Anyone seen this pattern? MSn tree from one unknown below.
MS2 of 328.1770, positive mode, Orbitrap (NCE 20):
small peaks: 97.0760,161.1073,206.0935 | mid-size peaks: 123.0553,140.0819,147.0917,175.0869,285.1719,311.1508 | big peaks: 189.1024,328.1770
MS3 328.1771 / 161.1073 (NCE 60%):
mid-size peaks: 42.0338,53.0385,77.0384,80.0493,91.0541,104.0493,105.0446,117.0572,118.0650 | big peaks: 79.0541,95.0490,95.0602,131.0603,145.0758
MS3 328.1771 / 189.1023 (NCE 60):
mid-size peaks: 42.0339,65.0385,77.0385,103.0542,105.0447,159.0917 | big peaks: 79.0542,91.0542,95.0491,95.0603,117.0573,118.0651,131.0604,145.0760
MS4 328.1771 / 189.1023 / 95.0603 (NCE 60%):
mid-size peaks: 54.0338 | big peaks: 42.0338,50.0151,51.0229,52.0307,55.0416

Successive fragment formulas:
C17H22N5O2+, minus C7H9N3O2 gives C10H13N2+
C17H22N5O2+, minus C6H9N3O gives C11H13N2O+, minus C6H6O gives C5H7N2+
adduct	[M+H]+
formula	C17H21N5O2
smiles	Cn1nccc1C12CCC(C1)C2C(=O)NCCc1cnc(=O)[nH]c1
